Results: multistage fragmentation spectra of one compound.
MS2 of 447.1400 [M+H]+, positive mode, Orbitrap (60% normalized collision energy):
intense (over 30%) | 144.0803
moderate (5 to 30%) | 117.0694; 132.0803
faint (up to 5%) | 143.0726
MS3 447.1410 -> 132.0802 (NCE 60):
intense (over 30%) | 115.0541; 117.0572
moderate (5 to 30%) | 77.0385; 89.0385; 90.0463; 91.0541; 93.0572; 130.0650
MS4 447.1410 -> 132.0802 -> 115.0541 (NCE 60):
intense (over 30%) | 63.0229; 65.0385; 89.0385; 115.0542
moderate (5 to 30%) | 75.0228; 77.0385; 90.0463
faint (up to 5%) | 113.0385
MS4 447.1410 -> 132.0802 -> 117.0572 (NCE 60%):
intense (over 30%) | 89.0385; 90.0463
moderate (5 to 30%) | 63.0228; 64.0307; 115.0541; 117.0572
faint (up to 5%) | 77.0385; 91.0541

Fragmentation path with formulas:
C22H27N2O4S2+ -(C13H17NO4S2)-> C9H10N+ -(H3N)-> C9H7+
C22H27N2O4S2+ -(C13H17NO4S2)-> C9H10N+ -(CH3)-> C8H7N+
FORMULA	C22H26N2O4S2
SMILES	C(CNC1CS(=O)(=O)CC1S(=O)(=O)c1ccc(CC)cc1)c1c[nH]c2ccccc12
